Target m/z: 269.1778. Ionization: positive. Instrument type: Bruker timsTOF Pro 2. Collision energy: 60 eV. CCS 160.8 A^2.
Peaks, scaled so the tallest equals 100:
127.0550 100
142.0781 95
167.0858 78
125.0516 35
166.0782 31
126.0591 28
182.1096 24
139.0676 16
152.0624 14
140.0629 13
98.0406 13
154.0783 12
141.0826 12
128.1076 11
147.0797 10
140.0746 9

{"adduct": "[M+H]+", "formula": "C13H21FN4O", "smiles": "CCc1ncnc(NC(C)CN2CCOCC2)c1F"}
